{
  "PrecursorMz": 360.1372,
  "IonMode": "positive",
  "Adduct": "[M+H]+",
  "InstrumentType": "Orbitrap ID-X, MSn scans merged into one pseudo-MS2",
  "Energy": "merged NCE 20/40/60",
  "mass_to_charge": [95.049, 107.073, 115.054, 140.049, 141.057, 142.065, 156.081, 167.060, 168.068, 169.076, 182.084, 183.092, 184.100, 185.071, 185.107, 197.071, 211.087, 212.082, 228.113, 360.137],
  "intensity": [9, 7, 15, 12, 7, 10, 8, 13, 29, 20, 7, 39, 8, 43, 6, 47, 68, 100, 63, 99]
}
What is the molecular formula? C18H21N3O3S
Enter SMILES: CN(c1ccccc1)c1ccc(C(=O)NC2CCS(=O)(=O)CC2)cn1
